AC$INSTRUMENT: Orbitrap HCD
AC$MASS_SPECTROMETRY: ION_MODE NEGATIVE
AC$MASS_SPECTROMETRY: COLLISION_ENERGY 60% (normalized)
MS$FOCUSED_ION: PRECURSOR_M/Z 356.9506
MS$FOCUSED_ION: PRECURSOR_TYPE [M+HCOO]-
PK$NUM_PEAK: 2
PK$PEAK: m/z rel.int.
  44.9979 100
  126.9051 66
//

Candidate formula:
C8H10ClIN2O
Loss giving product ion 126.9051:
C9H11ClN2O3
Which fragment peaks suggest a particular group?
126.9051 = iodide
Tentative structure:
OCC(C)Nc1cc(I)c(Cl)cn1
